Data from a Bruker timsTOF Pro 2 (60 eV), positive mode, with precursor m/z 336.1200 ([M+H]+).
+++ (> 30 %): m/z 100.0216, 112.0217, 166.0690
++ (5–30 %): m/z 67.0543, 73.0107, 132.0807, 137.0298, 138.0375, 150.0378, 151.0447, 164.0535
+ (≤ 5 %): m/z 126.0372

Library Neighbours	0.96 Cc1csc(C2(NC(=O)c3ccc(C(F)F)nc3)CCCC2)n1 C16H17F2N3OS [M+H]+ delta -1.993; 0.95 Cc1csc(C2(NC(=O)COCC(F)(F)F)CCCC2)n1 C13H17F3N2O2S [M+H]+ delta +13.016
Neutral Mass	335.1126
Candidate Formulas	C16H21N3OS2 (+0.4 ppm), C15H26ClNOS2 (-5.1 ppm), C20H17NO4 (-9.1 ppm); 68 CHNOPSFCl formulas within 10 ppm
Formula	C16H21N3OS2
Precursor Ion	C16H22N3OS2+
Rdbe	8
Smiles	Cc1csc(C2(NC(=O)CCc3scnc3C)CCCC2)n1
